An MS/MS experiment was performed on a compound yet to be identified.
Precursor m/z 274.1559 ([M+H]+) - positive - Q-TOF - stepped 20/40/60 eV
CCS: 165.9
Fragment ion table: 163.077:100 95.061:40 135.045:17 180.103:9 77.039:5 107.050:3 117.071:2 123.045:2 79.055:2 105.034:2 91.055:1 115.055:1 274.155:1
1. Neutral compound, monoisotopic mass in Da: 273.1477
2. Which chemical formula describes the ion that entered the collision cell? C15H20N3O2+
3. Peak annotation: 180.103 C10H14NO2+, 163.077 C10H11O2+, 135.045 C8H7O2+, 95.061 C5H7N2+, 77.039 C6H5+
4. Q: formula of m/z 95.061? C5H7N2+
5. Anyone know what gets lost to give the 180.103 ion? C5H6N2
6. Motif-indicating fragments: 77.039 = phenyl
7. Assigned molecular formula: C15H19N3O2
8. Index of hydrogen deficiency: 8
9. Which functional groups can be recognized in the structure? secondary amine, benzene ring, pyrazole
10. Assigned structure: c1(C)n[nH]cc1CNCc1cccc2c1OCCCO2
